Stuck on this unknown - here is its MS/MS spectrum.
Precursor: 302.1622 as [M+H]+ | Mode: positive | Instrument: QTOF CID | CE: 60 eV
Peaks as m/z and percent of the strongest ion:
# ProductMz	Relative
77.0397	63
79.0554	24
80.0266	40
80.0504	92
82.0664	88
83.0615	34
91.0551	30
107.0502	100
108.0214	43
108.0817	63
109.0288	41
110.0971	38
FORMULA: C15H19N5O2
SMILES: O=C(NC1CCNC12CCC2)c1ccc(Cn2ccnn2)o1
